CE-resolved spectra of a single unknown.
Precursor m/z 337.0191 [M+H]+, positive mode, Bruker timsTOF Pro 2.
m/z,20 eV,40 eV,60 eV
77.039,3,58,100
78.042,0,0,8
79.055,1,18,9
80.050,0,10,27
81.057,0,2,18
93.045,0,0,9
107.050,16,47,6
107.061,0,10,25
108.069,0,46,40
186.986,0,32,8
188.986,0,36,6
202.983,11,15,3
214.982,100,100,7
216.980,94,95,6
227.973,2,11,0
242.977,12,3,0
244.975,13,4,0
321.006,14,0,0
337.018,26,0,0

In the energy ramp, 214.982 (C7H8BrN2O+) starts as the base peak and 77.039 (C6H5+) ends as it.
1. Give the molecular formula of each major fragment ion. 242.977 C8H8BrN2O2+; 214.982 C7H8BrN2O+; 202.983 C6H8BrN2O+; 186.986 C6H8BrN2+; 108.069 C6H8N2+; 107.061 C6H7N2+; 107.050 C7H7O+; 81.057 C5H7N+
2. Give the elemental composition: C14H13BrN2O3
3. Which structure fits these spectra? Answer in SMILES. Cn1cc(Br)cc(NC(=O)COc2ccccc2)c1=O
